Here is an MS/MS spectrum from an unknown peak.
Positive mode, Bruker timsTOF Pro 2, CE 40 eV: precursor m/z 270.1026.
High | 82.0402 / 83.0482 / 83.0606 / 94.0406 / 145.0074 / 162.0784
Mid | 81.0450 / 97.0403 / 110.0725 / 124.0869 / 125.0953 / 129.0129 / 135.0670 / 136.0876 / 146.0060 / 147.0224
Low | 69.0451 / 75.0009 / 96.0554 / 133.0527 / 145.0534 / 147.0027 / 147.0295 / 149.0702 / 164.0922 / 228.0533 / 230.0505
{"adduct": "[M+H]+", "fragments": "145.0074 C4H5N2O2S+; 83.0606 C4H7N2+; 82.0402 C3H4N3+", "formula": "C10H15N5O2S", "rdbe": "6", "smiles": "CC(C)n1ccc(NS(=O)(=O)c2cnn(C)c2)n1"}
